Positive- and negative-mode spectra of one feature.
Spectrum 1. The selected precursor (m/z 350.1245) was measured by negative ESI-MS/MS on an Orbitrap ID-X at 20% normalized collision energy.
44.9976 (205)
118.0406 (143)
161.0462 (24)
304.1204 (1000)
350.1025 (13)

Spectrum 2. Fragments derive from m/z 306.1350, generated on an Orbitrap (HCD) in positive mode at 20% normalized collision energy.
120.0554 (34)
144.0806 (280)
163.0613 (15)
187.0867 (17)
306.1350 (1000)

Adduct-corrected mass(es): 305.1263 from 350.1245 as [M+HCOO]-; 305.1277 from 306.1350 as [M+H]+.
1. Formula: C17H15N5O
2. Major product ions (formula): from the [M+H]+ precursor, 144.0806 C10H10N+; 120.0554 C6H6N3+
3. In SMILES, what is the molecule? O=C(NCCc1c[nH]c2ccccc12)c1ccc2nccn2n1
4. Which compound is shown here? N-[2-(1H-indol-3-yl)ethyl]imidazo[1,2-b]pyridazine-6-carboxamide
